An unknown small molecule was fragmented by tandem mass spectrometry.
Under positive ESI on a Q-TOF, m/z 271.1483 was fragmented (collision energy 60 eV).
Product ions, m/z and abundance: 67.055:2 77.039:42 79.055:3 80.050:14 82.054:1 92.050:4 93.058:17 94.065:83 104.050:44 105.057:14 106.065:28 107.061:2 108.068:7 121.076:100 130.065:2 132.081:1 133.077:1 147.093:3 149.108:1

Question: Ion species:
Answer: [M+H]+
Question: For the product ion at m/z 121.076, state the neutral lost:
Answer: C6H14O2S
Question: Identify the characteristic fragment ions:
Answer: 77.039 = phenyl
Question: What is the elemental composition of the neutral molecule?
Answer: C13H22N2O2S
Question: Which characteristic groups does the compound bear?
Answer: aniline nitrogen; sulfonamide; benzene ring
Question: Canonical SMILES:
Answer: CCCS(=O)(=O)Nc1cccc(NC(C)C)c1C
